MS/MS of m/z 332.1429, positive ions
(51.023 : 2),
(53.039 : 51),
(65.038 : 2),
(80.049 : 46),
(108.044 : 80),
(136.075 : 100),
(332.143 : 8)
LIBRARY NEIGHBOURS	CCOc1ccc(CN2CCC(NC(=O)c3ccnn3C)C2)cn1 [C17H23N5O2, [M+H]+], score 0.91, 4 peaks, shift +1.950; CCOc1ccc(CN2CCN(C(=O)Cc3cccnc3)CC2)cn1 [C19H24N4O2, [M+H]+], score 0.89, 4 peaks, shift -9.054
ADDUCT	[M+H]+
NEUTRAL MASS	331.1354
FORMULA	C17H21N3O2S
RDBE	9
GROUPS	amide; tertiary amine; pyridine; piperazine; thiophene
SMILES	C1CN(Cc2ccc(=O)n(CC)c2)CCN1C(=O)c1cccs1
NAME	1-ETHYL-5-{[4-(THIOPHENE-2-CARBONYL)PIPERAZIN-1-YL]METHYL}-1,2-DIHYDROPYRIDIN-2-ONE
INSTRUMENT	Orbitrap ID-X, MSn scans merged into one pseudo-MS2
COLLISION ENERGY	stepped or merged NCE 15/20/40/60
